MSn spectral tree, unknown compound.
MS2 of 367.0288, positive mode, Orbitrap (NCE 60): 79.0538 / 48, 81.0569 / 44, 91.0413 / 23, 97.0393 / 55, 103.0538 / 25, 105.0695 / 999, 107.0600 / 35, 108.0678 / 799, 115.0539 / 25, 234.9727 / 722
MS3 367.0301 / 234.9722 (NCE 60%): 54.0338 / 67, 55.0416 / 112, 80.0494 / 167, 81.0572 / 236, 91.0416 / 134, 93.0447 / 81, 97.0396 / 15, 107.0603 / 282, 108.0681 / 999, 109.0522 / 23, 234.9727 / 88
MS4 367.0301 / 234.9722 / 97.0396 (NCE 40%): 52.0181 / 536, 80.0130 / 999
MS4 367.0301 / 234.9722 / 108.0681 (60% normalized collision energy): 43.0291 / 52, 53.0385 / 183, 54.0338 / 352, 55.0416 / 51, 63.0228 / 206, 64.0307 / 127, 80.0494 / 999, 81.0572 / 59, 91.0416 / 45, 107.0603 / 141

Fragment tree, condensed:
C15H16IN2O+, minus C9H8O gives C6H8IN2+, minus I gives C6H8N2+
Adduct	[M+H]+
Formula	C15H15IN2O
Name	N-(5-iodo-6-methylpyridin-2-yl)-2-(2-methylphenyl)acetamide
Smiles	Cc1ccccc1CC(=O)Nc1ccc(I)c(C)n1
